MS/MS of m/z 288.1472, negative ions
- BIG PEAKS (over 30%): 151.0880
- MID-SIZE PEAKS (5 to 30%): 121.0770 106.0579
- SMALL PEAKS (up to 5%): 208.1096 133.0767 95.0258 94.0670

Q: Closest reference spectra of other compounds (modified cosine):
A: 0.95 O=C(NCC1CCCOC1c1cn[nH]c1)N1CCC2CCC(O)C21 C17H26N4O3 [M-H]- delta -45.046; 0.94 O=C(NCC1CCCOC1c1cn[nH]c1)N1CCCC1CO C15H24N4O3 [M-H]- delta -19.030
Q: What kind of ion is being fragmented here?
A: [M-H]-
Q: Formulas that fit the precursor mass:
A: C14H19N5O2 (+2.1 ppm), C11H23ClF3N3 (+4.2 ppm), C9H20ClN9 (+5.0 ppm), C9H19F4N5O (+6.6 ppm); 12 CHNOPSFCl formulas within 10 ppm
Q: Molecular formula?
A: C14H19N5O2
Q: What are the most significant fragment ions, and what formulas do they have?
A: 151.0880 C8H11N2O-; 133.0767 C8H9N2-; 121.0770 C7H9N2-; 95.0258 C4H3N2O-
Q: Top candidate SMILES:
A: CN(Cc1cc[nH]n1)C(=O)C1CCCOC1c1cn[nH]c1
Q: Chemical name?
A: (2R,3R)-N-methyl-N-[(1H-pyrazol-3-yl)methyl]-2-(1H-pyrazol-4-yl)oxane-3-carboxamide
Q: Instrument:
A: Bruker timsTOF Pro 2
Q: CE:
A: 40 eV
Q: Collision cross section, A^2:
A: 164.7
